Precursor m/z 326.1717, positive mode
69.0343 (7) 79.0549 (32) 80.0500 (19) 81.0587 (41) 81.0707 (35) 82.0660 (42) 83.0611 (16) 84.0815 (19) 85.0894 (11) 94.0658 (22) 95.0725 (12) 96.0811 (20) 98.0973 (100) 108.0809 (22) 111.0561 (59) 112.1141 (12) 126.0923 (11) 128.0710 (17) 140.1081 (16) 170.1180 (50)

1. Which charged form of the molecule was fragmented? [M+H]+
2. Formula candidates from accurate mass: C14H29FNO2PS (+1.1 ppm), C15H23N3O5 (+2.0 ppm), C13H25F2N3O2S (+2.7 ppm), C18H25F2NS (-9.7 ppm); 30 CHNOPSFCl formulas within 10 ppm
3. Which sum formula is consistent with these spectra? C15H23N3O5
4. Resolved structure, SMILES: CCc1noc(COCC(=O)N2CC(C)(C)OC3COCC32)n1
5. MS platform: Bruker timsTOF Pro 2
6. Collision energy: 60 eV
7. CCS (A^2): 176.7
